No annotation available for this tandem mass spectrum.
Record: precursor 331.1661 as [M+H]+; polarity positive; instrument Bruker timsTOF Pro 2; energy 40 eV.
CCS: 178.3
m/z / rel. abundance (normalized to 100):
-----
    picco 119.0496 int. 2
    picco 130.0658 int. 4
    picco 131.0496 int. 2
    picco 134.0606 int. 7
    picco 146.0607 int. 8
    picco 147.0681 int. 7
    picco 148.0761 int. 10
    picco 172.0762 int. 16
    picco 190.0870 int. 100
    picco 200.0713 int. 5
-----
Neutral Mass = 330.1580
Formula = C18H22N2O4
Rdbe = 9
Groups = amide, lactam, alcohol, benzene ring
Smiles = c1cccc2c1CN(CC(C)(O)C(=O)N1CC(O)(C3CC3)C1)C2=O
Name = 2-[3-(3-cyclopropyl-3-hydroxyazetidin-1-yl)-2-hydroxy-2-methyl-3-oxopropyl]-2,3-dihydro-1H-isoindol-1-one
